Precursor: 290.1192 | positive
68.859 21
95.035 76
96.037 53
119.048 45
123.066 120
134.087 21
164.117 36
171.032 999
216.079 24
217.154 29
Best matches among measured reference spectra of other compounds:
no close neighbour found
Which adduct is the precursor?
[M+Na]+
Possible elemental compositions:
C7H21N7S2 (0.0 ppm), C14H21NO2S (+2.5 ppm), C7H18FN7OS (+8.3 ppm); 10 CHNOPSFCl formulas within 10 ppm
Determine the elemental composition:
C14H21NO2S
Which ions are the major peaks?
171.032 C5H10NNaO2S+, 123.066 C5H10NNaO+, 95.035 C3H6NNaO+
Top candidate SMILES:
CCCNC(=O)CS(=O)Cc1cc(C)ccc1C
Instrument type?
Bruker timsTOF Pro 2
CE:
40 eV
